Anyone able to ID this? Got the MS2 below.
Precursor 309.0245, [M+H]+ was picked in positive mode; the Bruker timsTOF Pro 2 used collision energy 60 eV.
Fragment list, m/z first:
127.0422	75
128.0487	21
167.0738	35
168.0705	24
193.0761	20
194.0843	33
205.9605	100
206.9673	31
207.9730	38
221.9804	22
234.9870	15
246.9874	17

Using [M+H]+, the arithmetic 309.0245 - 1.0073 gives 308.0172 Da for M.
The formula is C13H13BrN2O2 (+3.8 ppm, RDBE 8).
Given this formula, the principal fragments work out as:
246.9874 C11H8BrN2+, loss of C2H6O2
234.9870 C10H8BrN2+, loss of C3H6O2 (methyl acetate or propionic acid)
221.9804 C9H7BrN2+, loss of C4H7O2
205.9605 C9H5BrN+, loss of C4H9NO2
194.0843 C13H10N2+, loss of BrH4O2
193.0761 C13H9N2+, loss of BrH5O2
168.0705 C11H8N2+, loss of C2H6BrO2
127.0422 C9H5N+, loss of C4H9BrNO2
Putative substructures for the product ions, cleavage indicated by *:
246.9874 *CN(C*)c1ccc2cc(Br)ccc2n1
221.9804 *N(*)c1ccc2cc(Br)ccc2n1
205.9605 *c1ccc2cc(Br)ccc2n1
127.0422 *c1ccc2nc(*)ccc2c1
Confirmed: OC1CN(c2ccc3cc(Br)ccc3n2)CC1O (C13H13BrN2O2).
This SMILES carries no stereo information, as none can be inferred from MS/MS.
